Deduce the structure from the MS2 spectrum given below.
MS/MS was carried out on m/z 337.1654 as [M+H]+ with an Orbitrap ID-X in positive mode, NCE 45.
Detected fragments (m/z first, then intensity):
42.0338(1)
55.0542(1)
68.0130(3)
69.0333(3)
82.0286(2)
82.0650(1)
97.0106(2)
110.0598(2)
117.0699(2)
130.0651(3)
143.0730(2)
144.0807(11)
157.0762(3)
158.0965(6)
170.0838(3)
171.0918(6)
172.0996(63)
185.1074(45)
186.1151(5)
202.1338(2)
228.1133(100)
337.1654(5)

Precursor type [M+H]+; M(neutral) = 337.1654 - 1.0073 = 336.1581 Da.
Formula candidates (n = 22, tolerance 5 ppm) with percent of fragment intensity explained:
C19H20N4O2 -1.5 ppm, 99%
C12H17FN10O +3.1 ppm, 99%
C16H21FN4O3 -4.9 ppm, 99%
Candidate C19H20N4O2 preferred (-1.5 ppm, RDBE 12); candidates such as C12H17FN10O achieve the same coverage only with more heteroatom kinds.
Here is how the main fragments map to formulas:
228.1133 C13H14N3O+, loss of C6H7NO
186.1151 C12H14N2+, loss of C7H7N2O2
185.1074 C12H13N2+, loss of C7H8N2O2
172.0996 C11H12N2+, loss of C8H9N2O2
171.0918 C11H11N2+, loss of C8H10N2O2
157.0762 C10H9N2+, loss of C9H12N2O2
Structure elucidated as Cn1nccc1-c1ccc(CCNC(=O)c2cc(C3CC3)on2)cc1; its formula is C19H20N4O2.
